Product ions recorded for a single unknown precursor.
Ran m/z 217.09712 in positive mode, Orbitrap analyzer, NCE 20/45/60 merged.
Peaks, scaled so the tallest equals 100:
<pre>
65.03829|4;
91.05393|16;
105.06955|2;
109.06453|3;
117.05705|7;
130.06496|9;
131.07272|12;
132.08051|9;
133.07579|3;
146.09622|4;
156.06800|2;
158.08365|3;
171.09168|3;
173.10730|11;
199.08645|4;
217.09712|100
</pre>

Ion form [M+H]+; neutral M computed as 217.09712 - 1.0073 = 216.0898.
Of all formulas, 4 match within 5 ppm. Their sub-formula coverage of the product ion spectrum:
C12H12N2O2 -0.2 ppm, 100%
C9H16ClF3 +2.7 ppm, 0%
C7H13ClN6 +3.8 ppm, 22%
Alternative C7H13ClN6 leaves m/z 173.10730 unexplained; C12H12N2O2 annotates it as C11H13N2+.
Selected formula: C12H12N2O2 (error -0.2 ppm, RDBE 8).
MS2 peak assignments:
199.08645 C12H11N2O+, loss of water (H2O)
173.10730 C11H13N2+, loss of carbon dioxide (CO2)
91.05393 C7H7+, loss of C5H6N2O2
Putative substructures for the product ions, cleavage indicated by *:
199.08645 *C(=O)c1cnn(-c2ccc(C)cc2)c1C
173.10730 *c1cnn(-c2ccc(C)cc2)c1C
91.05393 *c1ccc(C)cc1
The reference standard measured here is 5-methyl-1-(4-methylphenyl)-1H-pyrazole-4-carboxylic acid, C12H12N2O2, OC(=O)c1cnn(-c2ccc(C)cc2)c1C.
